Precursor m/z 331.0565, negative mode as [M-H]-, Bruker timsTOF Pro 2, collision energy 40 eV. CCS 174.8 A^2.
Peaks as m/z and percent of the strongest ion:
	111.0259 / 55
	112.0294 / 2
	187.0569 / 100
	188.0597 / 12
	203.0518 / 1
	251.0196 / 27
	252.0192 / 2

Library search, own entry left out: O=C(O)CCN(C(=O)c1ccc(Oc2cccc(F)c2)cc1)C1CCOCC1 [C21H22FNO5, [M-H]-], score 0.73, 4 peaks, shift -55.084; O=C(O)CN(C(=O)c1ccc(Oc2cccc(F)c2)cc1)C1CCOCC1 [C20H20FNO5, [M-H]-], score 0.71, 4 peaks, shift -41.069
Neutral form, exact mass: 332.0631
Which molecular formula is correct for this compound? C16H13FN2O3S
Which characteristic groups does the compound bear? nitrile; sulfonamide; benzene ring; aryl fluoride
Putative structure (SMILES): N#CC1(NS(=O)(=O)c2ccc(Oc3cccc(F)c3)cc2)CC1
